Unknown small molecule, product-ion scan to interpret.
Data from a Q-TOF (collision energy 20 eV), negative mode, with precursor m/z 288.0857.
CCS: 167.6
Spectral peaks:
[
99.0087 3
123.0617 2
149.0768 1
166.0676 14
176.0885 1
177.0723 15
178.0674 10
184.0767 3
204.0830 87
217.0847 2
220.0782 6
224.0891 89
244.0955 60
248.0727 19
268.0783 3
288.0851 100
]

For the [M-H]- case the neutral comes to 288.0857 + 1.0073 = 289.0930 Da.
10 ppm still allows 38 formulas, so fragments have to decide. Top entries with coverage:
C13H14F3NO3 +1.4 ppm, 93%
C7H15F3N5O2P +4.9 ppm, 73%
C16H13F2NO2 +5.3 ppm, 73%
C13H14F3NO3 accounts for m/z 99.0087 as C4H3O3-, something the runner-up C16H13F2NO2 cannot do.
Preferred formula C13H14F3NO3 -- +1.4 ppm, RDBE 6, strongest fragment support.
Major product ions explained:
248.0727 C13H11FNO3-, loss of F2H2
244.0955 C12H13F3NO-, loss of carbon dioxide (CO2)
224.0891 C12H12F2NO-, loss of CHFO2
204.0830 C12H11FNO-, loss of CH2F2O2
178.0674 C10H9FNO-, loss of C3H4F2O2
177.0723 C11H10FO-, loss of C2H3F2NO2
166.0676 C9H9FNO-, loss of C4H4F2O2
Substructures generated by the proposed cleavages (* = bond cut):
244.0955 *C(CC(F)F)NC(=O)c1cc(C)c(F)c(C)c1
178.0674 *C(*)NC(=O)c1cc(C)c(F)c(C)c1
166.0676 *NC(=O)c1cc(C)c(F)c(C)c1
We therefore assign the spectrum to Cc1cc(C(=O)NC(CC(F)F)C(=O)O)cc(C)c1F, a compound of formula C13H14F3NO3.
